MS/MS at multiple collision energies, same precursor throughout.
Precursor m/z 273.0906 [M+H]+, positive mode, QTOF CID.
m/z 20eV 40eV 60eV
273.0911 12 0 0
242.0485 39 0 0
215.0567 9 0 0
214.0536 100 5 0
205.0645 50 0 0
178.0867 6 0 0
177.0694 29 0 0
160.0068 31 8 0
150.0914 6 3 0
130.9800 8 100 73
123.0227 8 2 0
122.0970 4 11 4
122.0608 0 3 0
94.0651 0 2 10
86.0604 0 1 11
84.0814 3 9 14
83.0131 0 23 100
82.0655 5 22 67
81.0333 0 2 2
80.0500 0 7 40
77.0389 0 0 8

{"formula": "C11H16N2O4S", "smiles": "CNC(=O)C1CCN(S(=O)(=O)c2ccco2)CC1"}
